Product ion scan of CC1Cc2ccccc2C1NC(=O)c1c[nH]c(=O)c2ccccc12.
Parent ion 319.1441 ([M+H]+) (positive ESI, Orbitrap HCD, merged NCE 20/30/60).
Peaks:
high, > 30 %: 131.085 [C10H11+]	189.066 [C10H9N2O2+]	91.054 [C7H7+]
mid, 5–30 %: 172.039 [C10H6NO2+]	319.144 [C20H19N2O2+]	128.049 [C9H6N+]	146.060 [C9H8NO+]	129.070 [C10H9+]	144.044 [C9H6NO+]	116.062 [C9H8+]
low, ≤ 5 %: 89.038 [C7H5+]	162.055	136.050
